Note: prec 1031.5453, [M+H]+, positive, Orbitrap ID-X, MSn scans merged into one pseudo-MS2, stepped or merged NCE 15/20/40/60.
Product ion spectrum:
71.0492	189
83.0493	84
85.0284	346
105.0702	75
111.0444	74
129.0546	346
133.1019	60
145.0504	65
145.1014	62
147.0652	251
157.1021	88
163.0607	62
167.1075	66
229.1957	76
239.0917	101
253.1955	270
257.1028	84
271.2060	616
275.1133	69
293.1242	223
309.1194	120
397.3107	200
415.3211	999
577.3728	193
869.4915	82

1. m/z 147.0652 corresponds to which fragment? C6H11O4+
2. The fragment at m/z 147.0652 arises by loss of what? C45H72O17
3. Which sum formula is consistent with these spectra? C51H82O21
4. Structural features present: alcohol, glycoside, steroid-type tetracycle
5. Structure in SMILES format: CC1=C(CCC(C)COC2OC(CO)C(O)C(O)C2O)OC2CC3C4CC=C5CC(OC6OC(CO)C(OC7OC(C)C(O)C(O)C7O)C(O)C6OC6OC(C)C(O)C(O)C6O)CCC5(C)C4CCC3(C)C12
6. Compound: Pseudoprotodioscin
